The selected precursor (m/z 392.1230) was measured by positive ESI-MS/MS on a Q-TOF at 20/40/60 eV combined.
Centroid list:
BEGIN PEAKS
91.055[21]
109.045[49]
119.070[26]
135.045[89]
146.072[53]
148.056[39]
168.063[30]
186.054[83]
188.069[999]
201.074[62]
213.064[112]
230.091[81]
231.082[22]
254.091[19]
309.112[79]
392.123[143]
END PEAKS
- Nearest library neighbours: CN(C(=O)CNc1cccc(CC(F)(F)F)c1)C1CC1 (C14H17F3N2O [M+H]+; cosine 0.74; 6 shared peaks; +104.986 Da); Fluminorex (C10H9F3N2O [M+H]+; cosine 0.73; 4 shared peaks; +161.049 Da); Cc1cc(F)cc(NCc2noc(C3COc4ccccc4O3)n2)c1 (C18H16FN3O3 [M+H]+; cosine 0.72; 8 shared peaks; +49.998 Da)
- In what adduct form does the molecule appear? [M+H]+
- Provide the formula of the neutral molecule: C19H16F3N3O3
- Main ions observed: 230.091 C10H11F3N3+; 188.069 C9H9F3N+; 186.054 C11H8NO2+
- m/z 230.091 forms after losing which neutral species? C9H6O3
- Any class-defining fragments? 91.055 = benzyl/tropylium
- functional_groups: aniline nitrogen; benzene ring; trifluoromethyl
- Deduced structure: FC(F)(F)Cc1cccc(NCc2noc(C3COc4ccccc4O3)n2)c1
- What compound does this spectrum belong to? N-{[5-(2,3-dihydro-1,4-benzodioxin-2-yl)-1,2,4-oxadiazol-3-yl]methyl}-3-(2,2,2-trifluoroethyl)aniline
